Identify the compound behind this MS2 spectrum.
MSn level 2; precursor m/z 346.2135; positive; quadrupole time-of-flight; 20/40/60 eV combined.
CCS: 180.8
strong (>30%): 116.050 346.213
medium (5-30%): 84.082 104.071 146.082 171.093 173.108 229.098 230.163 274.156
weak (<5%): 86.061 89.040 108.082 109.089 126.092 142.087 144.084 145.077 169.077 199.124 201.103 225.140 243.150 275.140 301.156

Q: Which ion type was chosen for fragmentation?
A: [M+H]+
Q: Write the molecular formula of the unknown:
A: C19H27N3O3
Q: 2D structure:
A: O=C(COCC1CN(Cc2ccccc2C#N)CC(C)(C)O1)N(C)C
